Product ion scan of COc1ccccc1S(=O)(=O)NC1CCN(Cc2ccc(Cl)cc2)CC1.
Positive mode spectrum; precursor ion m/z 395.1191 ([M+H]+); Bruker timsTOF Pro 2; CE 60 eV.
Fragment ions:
{"peak_list": [[125.016,1.00],[89.039,0.08,"C7H5+"],[99.000,0.04]]}
